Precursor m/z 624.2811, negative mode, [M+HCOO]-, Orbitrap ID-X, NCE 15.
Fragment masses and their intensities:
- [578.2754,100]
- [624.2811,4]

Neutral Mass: 579.2846
Candidate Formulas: C24H47ClFNO11 (+1.3 ppm), C22H42F5N7OS2 (+2.9 ppm), C34H37N5O4 (-2.9 ppm), C35H43F2NS2 (+4.1 ppm); 169 CHNOPSFCl formulas within 5 ppm
Formula: C34H37N5O4
Fragments: 578.2754 C34H36N5O4-
Neutral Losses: CH2O2 (formic acid from the adduct) to 578.2754
Smiles: Cc1c(NC(=O)c2ccc(C(C)(C)C)cc2)cccc1-c1cn(C)c(=O)c(Nc2ccc(C(=O)N3CCOCC3)cc2)n1
